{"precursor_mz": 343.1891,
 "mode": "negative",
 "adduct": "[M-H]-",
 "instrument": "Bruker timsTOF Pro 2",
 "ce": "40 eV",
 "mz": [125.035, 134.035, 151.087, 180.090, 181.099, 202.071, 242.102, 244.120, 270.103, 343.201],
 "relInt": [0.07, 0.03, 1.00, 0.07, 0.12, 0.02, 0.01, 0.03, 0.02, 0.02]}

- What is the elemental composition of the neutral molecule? C17H24N6O2
- Molecule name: 1-butyl-6-oxo-N-({5H,6H,7H,8H,9H-[1,2,4]triazolo[4,3-a]azepin-3-yl}methyl)-1,6-dihydropyridazine-3-carboxamide
- Give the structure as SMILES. CCCCn1nc(C(=O)NCc2nnc3n2CCCCC3)ccc1=O
